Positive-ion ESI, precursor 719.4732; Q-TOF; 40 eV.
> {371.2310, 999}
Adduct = [2M+Na]+
Neutral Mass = 348.2413
Formula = C20H32N2O3
